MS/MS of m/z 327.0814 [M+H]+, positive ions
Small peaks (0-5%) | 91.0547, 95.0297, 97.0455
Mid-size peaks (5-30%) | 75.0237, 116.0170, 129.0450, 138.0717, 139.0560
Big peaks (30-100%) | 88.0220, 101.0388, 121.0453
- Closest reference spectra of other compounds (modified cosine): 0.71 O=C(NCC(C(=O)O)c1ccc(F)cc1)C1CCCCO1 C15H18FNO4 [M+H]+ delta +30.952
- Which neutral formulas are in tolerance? C9H18F4N2O2S2 (-1.4 ppm), C14H15FN2O4S (+1.4 ppm), C12H12F2N6OS (-6.2 ppm), C19H15ClO3 (+9.7 ppm); 83 CHNOPSFCl formulas within 10 ppm
- Formula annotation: C14H15FN2O4S
- What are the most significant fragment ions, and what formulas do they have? 121.0453 C8H6F+; 101.0388 C8H5+; 88.0220 C3H6NS+
- 2D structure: CC(NC(=O)CN1CSCC1=O)(C(=O)O)c1ccc(F)cc1
- Which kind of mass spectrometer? Bruker timsTOF Pro 2
- Energy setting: 60 eV
- CCS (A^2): 173.8
